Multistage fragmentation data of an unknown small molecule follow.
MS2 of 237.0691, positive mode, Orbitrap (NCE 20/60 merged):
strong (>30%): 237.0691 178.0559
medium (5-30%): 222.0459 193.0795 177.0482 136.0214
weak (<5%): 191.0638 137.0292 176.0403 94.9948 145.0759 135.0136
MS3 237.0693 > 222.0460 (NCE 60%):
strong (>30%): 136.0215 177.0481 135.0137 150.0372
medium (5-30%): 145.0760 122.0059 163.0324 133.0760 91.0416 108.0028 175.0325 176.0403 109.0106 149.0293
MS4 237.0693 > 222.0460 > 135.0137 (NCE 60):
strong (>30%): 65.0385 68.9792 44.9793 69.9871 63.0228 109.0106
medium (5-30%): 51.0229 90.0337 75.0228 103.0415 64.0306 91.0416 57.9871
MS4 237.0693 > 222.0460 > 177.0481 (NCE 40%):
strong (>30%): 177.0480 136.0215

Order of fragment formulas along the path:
C11H13N2O2S+ -(CH3)-> C10H10N2O2S+ -(CHO2)-> C9H9N2S+
Precursor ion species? [M+H]+
Elemental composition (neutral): C11H12N2O2S
Connectivity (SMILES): CCc1nc(C)c2c(C)c(C(=O)O)sc2n1
